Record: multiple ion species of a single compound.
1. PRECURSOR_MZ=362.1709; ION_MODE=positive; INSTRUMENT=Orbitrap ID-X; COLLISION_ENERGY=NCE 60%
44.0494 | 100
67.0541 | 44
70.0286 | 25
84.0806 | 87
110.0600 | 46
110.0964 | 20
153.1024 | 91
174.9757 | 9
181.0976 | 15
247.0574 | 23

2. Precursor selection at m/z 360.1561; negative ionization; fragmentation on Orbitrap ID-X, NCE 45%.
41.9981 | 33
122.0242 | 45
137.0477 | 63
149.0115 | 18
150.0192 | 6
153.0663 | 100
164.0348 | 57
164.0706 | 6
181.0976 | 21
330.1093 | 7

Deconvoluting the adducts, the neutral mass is 361.1636 from 362.1709 as [M+H]+, 361.1634 from 360.1561 as [M-H]-.
1. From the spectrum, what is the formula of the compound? C18H23N3O5
2. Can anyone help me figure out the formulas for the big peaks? from the [M+H]+ precursor, 153.1024 C8H13N2O+, 110.0600 C6H8NO+, 84.0806 C5H10N+, 67.0541 C5H7+, 44.0494 C2H6N+
3. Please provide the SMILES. COc1ccc(NC(=O)C(C)N2C(=O)NC3(CCCC3)C2=O)cc1OC
